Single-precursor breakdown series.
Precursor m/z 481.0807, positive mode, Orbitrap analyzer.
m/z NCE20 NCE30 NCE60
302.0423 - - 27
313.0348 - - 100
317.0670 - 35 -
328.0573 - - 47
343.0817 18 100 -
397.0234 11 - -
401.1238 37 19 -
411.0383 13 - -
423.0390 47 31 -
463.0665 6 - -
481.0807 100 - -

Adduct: [M+H]+
Formula: C21H20O11S
Class: Organoheterocyclic compounds > Benzopyrans > 1-benzopyrans
Smiles: COc1c2c(c(O)c3c(=O)c4c(OC)c(OS(=O)(=O)O)ccc4oc13)C1CCCC(C)(O2)O1
